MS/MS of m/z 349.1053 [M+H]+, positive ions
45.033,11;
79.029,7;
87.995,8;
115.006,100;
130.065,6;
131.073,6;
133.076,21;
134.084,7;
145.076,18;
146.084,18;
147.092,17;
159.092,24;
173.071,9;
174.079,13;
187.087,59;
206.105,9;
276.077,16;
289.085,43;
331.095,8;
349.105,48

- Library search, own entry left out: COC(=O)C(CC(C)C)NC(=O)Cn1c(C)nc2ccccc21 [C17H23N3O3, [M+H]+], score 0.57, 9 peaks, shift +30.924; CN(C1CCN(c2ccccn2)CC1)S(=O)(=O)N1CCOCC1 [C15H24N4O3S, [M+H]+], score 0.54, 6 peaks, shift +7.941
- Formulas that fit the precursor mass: C11H26Cl2N4S2 (+1.2 ppm), C10H17F4N4O3P (+1.7 ppm), C16H17ClN4O3 (-2.6 ppm), C9H17ClN10OS (-4.5 ppm); 55 CHNOPSFCl formulas within 5 ppm
- Based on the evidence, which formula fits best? C16H17ClN4O3
- From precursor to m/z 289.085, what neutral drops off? C2H4O2
- Connectivity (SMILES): C(=O)(Cn1cc(Cl)cn1)Nc1ccc2c(c1)CCN2C(=O)COC
- Instrument: Orbitrap ID-X
- Energy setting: merged NCE 20/30/60
